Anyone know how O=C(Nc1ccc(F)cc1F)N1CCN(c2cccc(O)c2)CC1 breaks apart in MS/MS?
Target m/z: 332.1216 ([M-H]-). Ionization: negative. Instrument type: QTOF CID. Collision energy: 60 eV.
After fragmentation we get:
| mz | Relative intensity | Ion |
| ---: | ---: | ---: |
| 92.027 | 11 |  |
| 93.035 | 11 | C6H5O- |
| 107.037 | 25 | C6H5NO- |
| 108.046 | 17 | C6H6NO- |
| 118.030 | 3 | C7H4NO- |
| 120.046 | 100 | C7H6NO- |
| 128.032 | 10 | C6H4F2N- |
| 132.045 | 3 | C8H6NO- |
| 134.004 | 9 | C7HFNO- |
| 134.061 | 3 | C8H8NO- |
| 136.020 | 2 | C7H3FNO- |
| 150.023 | 11 |  |
| 177.103 | 8 | C10H13N2O- |
